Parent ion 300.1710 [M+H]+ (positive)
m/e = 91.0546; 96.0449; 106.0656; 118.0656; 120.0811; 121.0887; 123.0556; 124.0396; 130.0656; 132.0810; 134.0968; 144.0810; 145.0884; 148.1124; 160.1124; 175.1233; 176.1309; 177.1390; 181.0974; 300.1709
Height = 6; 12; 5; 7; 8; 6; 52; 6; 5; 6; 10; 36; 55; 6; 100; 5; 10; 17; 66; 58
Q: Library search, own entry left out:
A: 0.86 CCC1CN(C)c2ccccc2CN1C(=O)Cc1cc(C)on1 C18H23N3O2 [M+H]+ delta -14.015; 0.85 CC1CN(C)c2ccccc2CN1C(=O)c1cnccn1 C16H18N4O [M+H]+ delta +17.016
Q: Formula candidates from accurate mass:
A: C10H21N9S (-1.1 ppm), C17H21N3O2 (+1.2 ppm), C14H25ClF3N (+3.2 ppm), C15H26NO3P (-4.4 ppm), C10H26FN5S2 (+7.9 ppm); 22 CHNOPSFCl formulas within 10 ppm
Q: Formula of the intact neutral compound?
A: C17H21N3O2
Q: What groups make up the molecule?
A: amide; aniline nitrogen; benzene ring
Q: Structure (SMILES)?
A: Cc1cc(CC(=O)N2Cc3ccccc3N(C)CC2C)no1
Q: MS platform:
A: Bruker timsTOF Pro 2
Q: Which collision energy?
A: 20/40/60 eV combined
Q: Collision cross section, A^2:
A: 166.5
